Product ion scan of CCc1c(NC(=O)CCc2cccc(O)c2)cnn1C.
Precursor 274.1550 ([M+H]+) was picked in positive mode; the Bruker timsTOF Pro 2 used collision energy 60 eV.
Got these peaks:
Large, above 30% of base peak: m/z 77.039 [C6H5+]	103.055 [C8H7+]	107.050 [C7H7O+]
Medium, 5-30%: m/z 79.055 [C6H7+]	80.050 [C5H6N+]	82.066	91.055 [C7H7+]	93.070 [C7H9+]	95.061 [C5H7N2+]	109.077 [C6H9N2+]	110.072 [C5H8N3+]	121.066 [C8H9O+]	124.087 [C6H10N3+]
Small, below 5%: m/z 70.066	83.061 [C4H7N2+]	96.057 [C4H6N3+]	109.064 [C7H9O+]	111.080
Collision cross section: 165.1
